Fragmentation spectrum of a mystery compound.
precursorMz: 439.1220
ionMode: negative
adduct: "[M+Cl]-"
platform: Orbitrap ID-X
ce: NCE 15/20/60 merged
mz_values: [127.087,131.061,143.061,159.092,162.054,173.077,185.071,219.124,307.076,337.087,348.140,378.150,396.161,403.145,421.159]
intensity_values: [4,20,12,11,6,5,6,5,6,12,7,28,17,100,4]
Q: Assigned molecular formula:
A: C24H21FN2O3
Q: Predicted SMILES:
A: CC(C(=O)Nc1cc(C#N)ccc1CCCC(=O)O)c1ccc(F)c2ccccc12
Q: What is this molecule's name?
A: ONO-AE3-208
